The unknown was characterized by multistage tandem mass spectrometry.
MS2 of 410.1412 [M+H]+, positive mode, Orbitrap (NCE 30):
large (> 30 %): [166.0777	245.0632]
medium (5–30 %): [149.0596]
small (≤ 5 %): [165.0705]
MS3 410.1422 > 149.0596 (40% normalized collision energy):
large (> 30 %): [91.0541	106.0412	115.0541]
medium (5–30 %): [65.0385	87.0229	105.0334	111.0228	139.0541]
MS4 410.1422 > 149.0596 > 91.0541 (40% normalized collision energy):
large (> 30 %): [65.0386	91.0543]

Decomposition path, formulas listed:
C23H24NO4S+ -(C14H15NO2S)-> C9H9O2+ -(C2H2O2)-> C7H7+
FORMULA: C23H23NO4S
SMILES: COc1ccc(C)cc1C(=O)NC(c1ccccc1)c1cccc(S(C)(=O)=O)c1
